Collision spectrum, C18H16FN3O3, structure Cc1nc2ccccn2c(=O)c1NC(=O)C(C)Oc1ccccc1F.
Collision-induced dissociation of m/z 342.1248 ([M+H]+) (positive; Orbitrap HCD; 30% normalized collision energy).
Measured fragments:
Intense, >30%: 342.1248; 216.0769; 231.1005; 202.0975; 230.0926; 203.1053; 176.0819; 175.0741; 139.0553 | Moderate, 5-30%: 212.0820; 174.0663; 213.0898; 202.0614; 186.1027; 146.0712; 186.0662
